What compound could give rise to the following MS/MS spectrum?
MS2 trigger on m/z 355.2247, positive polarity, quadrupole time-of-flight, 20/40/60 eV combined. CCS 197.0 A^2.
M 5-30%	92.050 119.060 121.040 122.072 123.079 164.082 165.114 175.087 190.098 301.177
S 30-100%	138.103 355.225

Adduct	[M+H]+
Precursor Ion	C19H27N6O+
Fragments	301.177 C15H21N6O+, 165.114 C8H13N4+, 138.103 C7H12N3+, 121.040 C6H5N2O+, 119.060 C7H7N2+
Formula	C19H26N6O
Groups	amide, pyridine
Smiles	c1cc(C(=O)N2CCn3c(C(C)C)nnc3C2C)cc(NC2CCC2)n1
